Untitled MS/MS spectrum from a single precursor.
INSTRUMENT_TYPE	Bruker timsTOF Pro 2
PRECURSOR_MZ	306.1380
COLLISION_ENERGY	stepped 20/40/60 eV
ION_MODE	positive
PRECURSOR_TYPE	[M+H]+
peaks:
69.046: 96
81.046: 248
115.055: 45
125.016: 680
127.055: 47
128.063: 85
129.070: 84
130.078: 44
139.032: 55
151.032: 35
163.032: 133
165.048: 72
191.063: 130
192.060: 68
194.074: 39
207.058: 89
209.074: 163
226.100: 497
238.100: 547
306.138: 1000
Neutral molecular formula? C16H20ClN3O
Which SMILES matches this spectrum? Clc1ccccc1C1(CNCc2ncc[nH]2)CCOCC1
Which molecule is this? {[4-(2-chlorophenyl)oxan-4-yl]methyl}[(1H-imidazol-2-yl)methyl]amine
